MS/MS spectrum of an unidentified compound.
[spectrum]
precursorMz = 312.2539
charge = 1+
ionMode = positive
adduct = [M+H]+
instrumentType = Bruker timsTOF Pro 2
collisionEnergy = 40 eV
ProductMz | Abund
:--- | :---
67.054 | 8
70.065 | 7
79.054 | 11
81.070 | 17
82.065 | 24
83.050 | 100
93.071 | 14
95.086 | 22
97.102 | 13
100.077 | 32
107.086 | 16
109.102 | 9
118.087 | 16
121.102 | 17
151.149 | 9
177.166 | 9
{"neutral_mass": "311.2460", "precursor_ion": "C18H34NO3+", "fragments": "121.102 C9H13+, 118.087 C5H12NO2+, 107.086 C8H11+, 100.077 C5H10NO+, 95.086 C7H11+, 83.050 C5H7O+, 82.065 C5H8N+, 81.070 C6H9+", "formula": "C18H33NO3", "rdbe": "3", "groups": "amide, alcohol", "smiles": "CCC(C)(C)C1CCC(CC(=O)NCC2(O)CCOC2)CC1", "name": "N-[(3-hydroxyoxolan-3-yl)methyl]-2-[4-(2-methylbutan-2-yl)cyclohexyl]acetamide"}
